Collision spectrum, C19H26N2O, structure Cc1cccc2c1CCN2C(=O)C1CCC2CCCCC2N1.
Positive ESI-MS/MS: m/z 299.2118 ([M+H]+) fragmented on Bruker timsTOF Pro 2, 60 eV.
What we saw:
138.1282 50 C9H16N+
134.0966 4 C9H12N+
121.1015 43 C9H13+
119.0735 5 C8H9N+
118.0659 2 C8H8N+
95.0860 100 C7H11+
93.0703 53 C7H9+
91.0545 11 C7H7+
79.0542 43 C6H7+
77.0388 19 C6H5+
67.0543 26 C5H7+
65.0385 2 C5H5+
CCS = 177.5
